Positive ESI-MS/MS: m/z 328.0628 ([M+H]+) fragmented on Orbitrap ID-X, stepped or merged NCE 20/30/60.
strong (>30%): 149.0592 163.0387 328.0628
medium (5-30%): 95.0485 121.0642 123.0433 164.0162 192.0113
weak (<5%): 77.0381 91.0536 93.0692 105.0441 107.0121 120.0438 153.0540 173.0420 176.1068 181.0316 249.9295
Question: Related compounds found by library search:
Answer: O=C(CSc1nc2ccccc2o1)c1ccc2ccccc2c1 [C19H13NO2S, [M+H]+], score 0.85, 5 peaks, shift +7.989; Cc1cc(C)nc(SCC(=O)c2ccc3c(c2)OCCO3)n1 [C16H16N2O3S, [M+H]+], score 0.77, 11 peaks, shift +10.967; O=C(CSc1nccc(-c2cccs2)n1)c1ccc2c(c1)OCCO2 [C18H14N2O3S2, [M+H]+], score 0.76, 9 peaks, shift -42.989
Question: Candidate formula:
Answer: C17H13NO4S
Question: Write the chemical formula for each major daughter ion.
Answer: 192.0113 C9H6NO2S+, 163.0387 C9H7O3+, 149.0592 C9H9O2+
Question: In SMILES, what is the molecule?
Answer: O=C(CSc1nc2ccccc2o1)c1ccc2c(c1)OCCO2
